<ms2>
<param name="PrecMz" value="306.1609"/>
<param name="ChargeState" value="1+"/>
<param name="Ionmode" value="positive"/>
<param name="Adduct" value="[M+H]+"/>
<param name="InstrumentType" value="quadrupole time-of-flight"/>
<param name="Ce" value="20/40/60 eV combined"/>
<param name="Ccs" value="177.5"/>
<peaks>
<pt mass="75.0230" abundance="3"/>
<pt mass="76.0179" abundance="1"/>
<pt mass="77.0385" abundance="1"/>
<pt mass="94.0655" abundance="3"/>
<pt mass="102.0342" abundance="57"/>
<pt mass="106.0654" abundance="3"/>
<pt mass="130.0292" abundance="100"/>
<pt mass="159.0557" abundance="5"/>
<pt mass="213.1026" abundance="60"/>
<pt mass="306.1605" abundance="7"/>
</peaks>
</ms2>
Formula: C19H19N3O
Smiles: C1CC(Nc2ccccc2)CCN1C(=O)c1ccc(C#N)cc1
